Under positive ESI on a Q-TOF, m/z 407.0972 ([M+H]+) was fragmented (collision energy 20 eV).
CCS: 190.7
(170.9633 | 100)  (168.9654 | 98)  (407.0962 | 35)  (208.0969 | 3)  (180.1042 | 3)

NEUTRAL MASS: 406.0892
FORMULA: C19H23BrN2O3
SMILES: CN(Cc1ccc(Br)cc1)C(=O)CN1C(=O)CC2(CCCCC2)C1=O
